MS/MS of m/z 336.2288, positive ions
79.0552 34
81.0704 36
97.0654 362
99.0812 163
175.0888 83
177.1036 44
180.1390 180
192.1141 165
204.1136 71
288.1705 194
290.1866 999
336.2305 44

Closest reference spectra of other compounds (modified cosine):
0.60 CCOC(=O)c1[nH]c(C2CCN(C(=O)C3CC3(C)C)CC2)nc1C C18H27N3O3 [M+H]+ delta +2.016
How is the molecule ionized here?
[M+H]+
Provide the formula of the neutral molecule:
C18H29N3O3
Functional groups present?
ester, tertiary amine, piperidine, imidazole
SMILES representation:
CCOC(=O)c1[nH]c(C2CCN(CC3CCOCC3)CC2)nc1C
Which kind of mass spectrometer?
Bruker timsTOF Pro 2
Collision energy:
40 eV
Collision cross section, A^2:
184.3
